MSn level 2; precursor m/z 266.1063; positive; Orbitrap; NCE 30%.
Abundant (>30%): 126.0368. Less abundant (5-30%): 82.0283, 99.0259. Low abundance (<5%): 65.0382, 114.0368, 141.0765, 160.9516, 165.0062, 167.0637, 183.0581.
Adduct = [M+H]+
Fragments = 126.0368 C6H8NS+, 114.0368 C5H8NS+
Formula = C11H15N5OS
Rdbe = 7
Smiles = c1nc(CN(C)C(=O)c2cnnn2C)sc1CC
Name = N-[(5-ethyl-1,3-thiazol-2-yl)methyl]-N,1-dimethyl-1H-1,2,3-triazole-5-carboxamide
